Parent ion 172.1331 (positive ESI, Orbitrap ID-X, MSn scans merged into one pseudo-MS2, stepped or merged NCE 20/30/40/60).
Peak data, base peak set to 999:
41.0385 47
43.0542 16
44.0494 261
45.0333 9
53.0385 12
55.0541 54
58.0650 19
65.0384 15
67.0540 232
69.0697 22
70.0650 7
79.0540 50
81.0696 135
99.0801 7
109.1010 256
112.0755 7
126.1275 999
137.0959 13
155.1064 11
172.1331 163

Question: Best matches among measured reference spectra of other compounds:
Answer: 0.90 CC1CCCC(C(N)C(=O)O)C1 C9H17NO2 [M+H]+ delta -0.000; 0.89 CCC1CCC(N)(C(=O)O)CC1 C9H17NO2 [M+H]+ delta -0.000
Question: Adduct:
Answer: [M+H]+
Question: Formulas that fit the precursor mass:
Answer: C9H17NO2 (-0.6 ppm)
Question: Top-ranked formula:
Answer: C9H17NO2
Question: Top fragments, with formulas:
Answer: 126.1275 C8H16N+; 109.1010 C8H13+; 44.0494 C2H6N+
Question: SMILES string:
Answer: CC(N)(C(=O)O)C1CCCCC1
